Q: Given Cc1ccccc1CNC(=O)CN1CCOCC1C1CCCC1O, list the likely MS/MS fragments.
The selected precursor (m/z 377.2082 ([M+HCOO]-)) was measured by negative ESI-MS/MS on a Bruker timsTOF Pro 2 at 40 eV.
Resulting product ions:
# abundant
203.1193 [C12H15N2O-] / 221.1291 [C12H17N2O2-] / 331.2029 [C19H27N2O3-]
# less abundant
118.0647 [C8H8N-] / 120.0808 [C8H10N-] / 146.0964 [C10H12N-] / 162.0929 [C10H12NO-] / 189.1000
